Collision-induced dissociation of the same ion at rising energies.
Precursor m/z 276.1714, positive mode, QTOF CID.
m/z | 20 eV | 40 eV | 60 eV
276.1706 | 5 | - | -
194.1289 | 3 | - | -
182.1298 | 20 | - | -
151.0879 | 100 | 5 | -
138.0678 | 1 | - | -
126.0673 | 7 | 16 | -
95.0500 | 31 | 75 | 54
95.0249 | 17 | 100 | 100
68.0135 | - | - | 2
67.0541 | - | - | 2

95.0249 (C4H3N2O+) becomes the base peak at high energy, while 151.0879 (C8H11N2O+) holds that role at low energy.
Precursor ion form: [M+H]+
MS2 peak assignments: 182.1298 C9H16N3O+; 151.0879 C8H11N2O+; 126.0673 C5H8N3O+; 95.0500 C6H7O+; 95.0249 C4H3N2O+
Formula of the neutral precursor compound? C15H21N3O2
In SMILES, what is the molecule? Cc1occc1CN(C)C(=O)c1cnn(C(C)(C)C)c1
